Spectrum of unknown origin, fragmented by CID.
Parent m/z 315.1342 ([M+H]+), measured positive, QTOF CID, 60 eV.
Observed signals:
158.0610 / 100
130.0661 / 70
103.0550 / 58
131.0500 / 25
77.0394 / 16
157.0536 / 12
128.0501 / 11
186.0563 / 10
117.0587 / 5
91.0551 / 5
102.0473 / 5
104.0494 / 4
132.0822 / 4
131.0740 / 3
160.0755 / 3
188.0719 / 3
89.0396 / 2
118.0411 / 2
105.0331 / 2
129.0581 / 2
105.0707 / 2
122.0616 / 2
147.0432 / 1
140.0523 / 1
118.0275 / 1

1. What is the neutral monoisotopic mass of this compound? 314.1267
2. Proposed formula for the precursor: C17H19N2O4+
3. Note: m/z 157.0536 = C10H7NO+
4. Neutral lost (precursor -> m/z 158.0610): C7H11NO3
5. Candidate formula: C17H18N2O4
6. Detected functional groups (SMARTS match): carboxylic acid; amide; pyridine; piperidine; furan
7. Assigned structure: Cc1nc(-c2ccco2)ccc1C(=O)N1CCCC(C(=O)O)C1
